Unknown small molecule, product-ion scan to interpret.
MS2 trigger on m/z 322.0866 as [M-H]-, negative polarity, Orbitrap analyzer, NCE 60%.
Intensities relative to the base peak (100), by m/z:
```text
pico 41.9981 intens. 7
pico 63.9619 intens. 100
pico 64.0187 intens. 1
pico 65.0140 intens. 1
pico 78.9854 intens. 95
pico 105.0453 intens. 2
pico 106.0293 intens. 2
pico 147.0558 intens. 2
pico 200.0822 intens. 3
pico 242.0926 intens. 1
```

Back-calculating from [M-H]-, 322.0866 + 1.0073 yields a neutral mass of 323.0939 Da.
5 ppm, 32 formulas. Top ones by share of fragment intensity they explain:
C14H17N3O4S -0.3 ppm, 100%
C10H21F3NO3PS +2.1 ppm, 97%
C9H18ClN7O2S +2.3 ppm, 99%
C9H20F3N3O2S2 -3.2 ppm, 96%
C11H18FN3O5S -3.8 ppm, 98%
Fragment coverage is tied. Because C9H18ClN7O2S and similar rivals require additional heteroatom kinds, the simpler C14H17N3O4S is chosen (-0.3 ppm; RDBE 8).
Going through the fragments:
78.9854 CH3O2S-, loss of C13H13N3O2
63.9619 O2S-, loss of C14H16N3O2
41.9981 CNO-, loss of C13H16N2O3S; cyanate
Fragment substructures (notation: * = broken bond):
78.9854 *S(C)(=O)=O
Compound: Cc1ccc(-c2cc(C(=O)N3CCC(S(C)(=O)=O)C3)n[nH]2)o1; Formula: C14H17N3O4S
